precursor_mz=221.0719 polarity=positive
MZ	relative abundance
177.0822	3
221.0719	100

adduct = [M+H]+
neutral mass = 220.0648
candidate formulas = C11H9FN2O2 (-0.8 ppm), C6H10ClFN6 (+3.1 ppm), C12H13O2P (-3.1 ppm), C13H13ClO (-3.9 ppm); 6 CHNOPSFCl formulas within 5 ppm
formula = C11H9FN2O2
precursor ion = C11H10FN2O2+
groups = carboxylic acid, benzene ring, pyrazole, aryl fluoride
name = 2-fluoro-5-(1-methyl-1H-pyrazol-4-yl)benzoic acid
smiles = Cn1cc(-c2ccc(F)c(C(=O)O)c2)cn1
instrument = Orbitrap ID-X
collision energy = NCE 20%
